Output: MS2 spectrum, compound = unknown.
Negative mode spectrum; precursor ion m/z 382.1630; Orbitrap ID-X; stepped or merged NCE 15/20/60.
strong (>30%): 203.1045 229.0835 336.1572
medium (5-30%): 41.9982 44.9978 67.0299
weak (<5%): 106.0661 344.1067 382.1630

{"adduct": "[M+HCOO]-", "formula": "C17H19N7O", "smiles": "Cc1ccc(NC(=O)NCCNc2ccc(-n3cccn3)nn2)cc1"}
